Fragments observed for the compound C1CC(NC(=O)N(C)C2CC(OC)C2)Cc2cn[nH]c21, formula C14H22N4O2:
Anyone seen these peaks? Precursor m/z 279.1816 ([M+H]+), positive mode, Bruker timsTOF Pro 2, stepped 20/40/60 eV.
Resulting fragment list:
Small peaks: 142.087 | Mid-size peaks: 84.081 121.077 279.182 164.083 94.066 | Big peaks: 116.108 85.065
